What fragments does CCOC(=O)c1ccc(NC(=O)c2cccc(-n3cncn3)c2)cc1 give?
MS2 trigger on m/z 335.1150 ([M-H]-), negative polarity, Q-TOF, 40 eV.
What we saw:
productMz <- c(68.0257, 117.0457, 118.0298, 119.0151, 144.0568, 162.0200, 190.0509, 236.0839, 262.0621, 262.0867, 263.0936, 307.0856, 308.1057, 335.1163)
rel <- c(999, 62, 272, 21, 982, 181, 30, 105, 58, 309, 169, 442, 42, 143)
